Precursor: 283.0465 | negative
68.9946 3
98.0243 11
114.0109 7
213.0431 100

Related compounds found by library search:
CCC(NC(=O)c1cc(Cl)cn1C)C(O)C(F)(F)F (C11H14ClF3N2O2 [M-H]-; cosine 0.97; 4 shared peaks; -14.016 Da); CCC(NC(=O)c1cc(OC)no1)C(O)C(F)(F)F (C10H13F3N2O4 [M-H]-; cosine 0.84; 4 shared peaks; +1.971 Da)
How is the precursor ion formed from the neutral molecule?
[M-H]-
Monoisotopic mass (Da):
284.0539
Molecular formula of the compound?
C10H12ClF3N2O2
Product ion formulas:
213.0431 C9H10ClN2O2-, 114.0109 C5H5ClN-, 98.0243 C4H4NO2-
Which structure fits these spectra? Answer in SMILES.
Cn1cc(Cl)cc1C(=O)NCC(C)(O)C(F)(F)F
Name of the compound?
4-chloro-1-methyl-N-(3,3,3-trifluoro-2-hydroxy-2-methylpropyl)-1H-pyrrole-2-carboxamide
Instrument:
Bruker timsTOF Pro 2
Which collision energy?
stepped 20/40/60 eV
Collision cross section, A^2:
176.7
